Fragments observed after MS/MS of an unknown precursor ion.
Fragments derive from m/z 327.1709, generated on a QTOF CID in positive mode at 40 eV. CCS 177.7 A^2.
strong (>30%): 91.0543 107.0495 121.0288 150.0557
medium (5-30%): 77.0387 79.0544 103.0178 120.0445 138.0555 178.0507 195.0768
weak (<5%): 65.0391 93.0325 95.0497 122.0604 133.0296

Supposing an [M+H]+ ion, M works out to 327.1709 - 1.0073 = 326.1636 Da.
10 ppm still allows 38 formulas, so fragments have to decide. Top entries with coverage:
C12H22N8OS -0.3 ppm, 100%
C16H23FN2O4 -1.7 ppm, 100%
C19H22N2O3 +1.8 ppm, 100%
C14H23ClN6O +4.4 ppm, 100%
Equal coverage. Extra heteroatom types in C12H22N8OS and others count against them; C19H22N2O3 stands (+1.8 ppm, RDBE 10).
Fragment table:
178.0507 C9H8NO3+, loss of C10H15N
150.0557 C8H8NO2+, loss of C11H15NO
138.0555 C7H8NO2+, loss of C12H15NO
121.0288 C7H5O2+, loss of C12H18N2O
120.0445 C7H6NO+, loss of C12H17NO2
107.0495 C7H7O+, loss of C12H16N2O2
91.0543 C7H7+, loss of C12H16N2O3; benzyl/tropylium
79.0544 C6H7+, loss of C13H16N2O3
77.0387 C6H5+, loss of C13H18N2O3; phenyl
Identification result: 4-(carbamoylmethoxy)-N-(4-phenylbutan-2-yl)benzamide (C19H22N2O3) with SMILES CC(CCc1ccccc1)NC(=O)c1ccc(OCC(N)=O)cc1.
